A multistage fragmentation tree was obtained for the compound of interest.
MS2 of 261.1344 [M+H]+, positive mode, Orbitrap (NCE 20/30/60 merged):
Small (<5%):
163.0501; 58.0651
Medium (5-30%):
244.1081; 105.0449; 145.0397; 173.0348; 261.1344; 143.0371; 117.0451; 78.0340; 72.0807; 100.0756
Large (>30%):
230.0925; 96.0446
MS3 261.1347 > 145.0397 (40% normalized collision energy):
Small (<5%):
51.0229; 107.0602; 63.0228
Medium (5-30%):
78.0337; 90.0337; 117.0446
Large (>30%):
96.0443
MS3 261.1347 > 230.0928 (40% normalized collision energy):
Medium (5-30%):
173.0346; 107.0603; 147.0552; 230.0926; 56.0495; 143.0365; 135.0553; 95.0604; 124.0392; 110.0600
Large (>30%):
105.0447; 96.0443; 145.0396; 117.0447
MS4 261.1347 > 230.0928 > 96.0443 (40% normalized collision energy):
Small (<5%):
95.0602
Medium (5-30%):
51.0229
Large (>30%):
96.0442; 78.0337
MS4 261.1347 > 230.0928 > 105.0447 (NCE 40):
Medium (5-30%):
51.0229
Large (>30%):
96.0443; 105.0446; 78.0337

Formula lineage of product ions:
C13H17N4O2+ -(C5H12N2O)-> C8H5N2O+
C13H17N4O2+ -(CH5N)-> C12H12N3O2+ -(C7H6N2O)-> C5H6NO+
C13H17N4O2+ -(CH5N)-> C12H12N3O2+ -(C6H7NO2)-> C6H5N2+
- What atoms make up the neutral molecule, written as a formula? C13H16N4O2
- SMILES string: CNC(C)CNC(=O)c1cc(-c2ccccn2)no1
